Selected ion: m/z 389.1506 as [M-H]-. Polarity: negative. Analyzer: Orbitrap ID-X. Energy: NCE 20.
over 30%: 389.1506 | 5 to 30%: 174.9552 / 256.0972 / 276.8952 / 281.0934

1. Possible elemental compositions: C15H23F5N2O4 (+0.2 ppm), C23H22N2O4 (-0.2 ppm), C16H32Cl2O6 (+0.7 ppm), C19H26F3O3P (+1.8 ppm), C12H25ClF2N6O4 (-3.9 ppm); 63 CHNOPSFCl formulas within 5 ppm
2. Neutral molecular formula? C23H22N2O4
3. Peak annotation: 281.0934 C16H13N2O3-, 256.0972 C15H14NO3-
4. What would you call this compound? 10-ETHYL-N-[1-(2-FURYL)-2-PROPANYL]-11-OXO-10,11-DIHYDRODIBENZO[B,F][1,4]OXAZEPINE-8-CARBOXAMIDE
5. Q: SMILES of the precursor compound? CCN1C(=O)c2ccccc2Oc2ccc(C(=O)NC(C)Cc3ccco3)cc21
